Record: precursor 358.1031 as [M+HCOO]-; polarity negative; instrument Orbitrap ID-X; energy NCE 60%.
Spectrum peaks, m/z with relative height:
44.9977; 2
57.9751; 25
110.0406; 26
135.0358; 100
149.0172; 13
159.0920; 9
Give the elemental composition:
C17H16FN3S
Which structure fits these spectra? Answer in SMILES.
Fc1ccccc1NC(=S)NCCc1c[nH]c2ccccc12
